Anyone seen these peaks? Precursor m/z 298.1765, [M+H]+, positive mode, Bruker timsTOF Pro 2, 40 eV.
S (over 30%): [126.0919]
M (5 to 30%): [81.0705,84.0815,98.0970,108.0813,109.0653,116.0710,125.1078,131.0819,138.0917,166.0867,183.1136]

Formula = C14H23N3O4
Smiles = CC(=O)N1CC(OCC(=O)NC2CCC(=O)NC2(C)C)C1
